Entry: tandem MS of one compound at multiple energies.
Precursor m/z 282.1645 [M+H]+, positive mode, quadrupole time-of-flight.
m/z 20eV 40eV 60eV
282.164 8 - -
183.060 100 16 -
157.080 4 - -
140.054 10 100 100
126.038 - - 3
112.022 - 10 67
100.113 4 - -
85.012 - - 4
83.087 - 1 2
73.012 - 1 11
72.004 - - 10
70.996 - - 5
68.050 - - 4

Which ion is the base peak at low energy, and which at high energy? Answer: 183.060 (C8H11N2OS+) and 140.054 (C7H10NS+), respectively.
FRAGMENTS: 183.060 C8H11N2OS+, 140.054 C7H10NS+, 112.022 C5H6NS+
FORMULA: C14H23N3OS
SMILES: Cc1csc(CCCNC(=O)NC2CCCC2C)n1
